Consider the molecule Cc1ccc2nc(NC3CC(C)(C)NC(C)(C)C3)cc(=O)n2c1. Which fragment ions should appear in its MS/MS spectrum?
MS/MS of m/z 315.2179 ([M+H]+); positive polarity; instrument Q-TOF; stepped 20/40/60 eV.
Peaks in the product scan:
[
315.218 1000 C18H27N4O+
140.144 755 C9H18N+
176.083 658 C9H10N3O+
202.098 504 C11H12N3O+
159.056 202 C9H7N2O+
92.050 176
242.129 111 C14H16N3O+
109.076 84
84.081 57 C5H10N+
94.029 37
]
